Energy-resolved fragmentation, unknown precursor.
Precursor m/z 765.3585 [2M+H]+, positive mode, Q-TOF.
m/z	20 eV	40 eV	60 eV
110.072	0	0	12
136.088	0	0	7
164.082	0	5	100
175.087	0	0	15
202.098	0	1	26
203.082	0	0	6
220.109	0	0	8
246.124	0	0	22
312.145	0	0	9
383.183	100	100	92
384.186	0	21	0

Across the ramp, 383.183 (C19H23N6O3+) is the base peak at the low end and 164.082 (C8H10N3O+) at the high end.
Formula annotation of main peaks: 383.183 C19H23N6O3+; 246.124 C13H16N3O2+; 202.098 C11H12N3O+; 175.087 C10H11N2O+; 164.082 C8H10N3O+; 110.072 C5H8N3+. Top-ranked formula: C19H22N6O3. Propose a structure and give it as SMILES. Cn1cc(N2CCC(NC(=O)c3cccc(C(=O)N4CCCC4)n3)C2=O)cn1. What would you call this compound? N-[1-(1-methyl-1H-pyrazol-4-yl)-2-oxopyrrolidin-3-yl]-6-(pyrrolidine-1-carbonyl)pyridine-2-carboxamide.
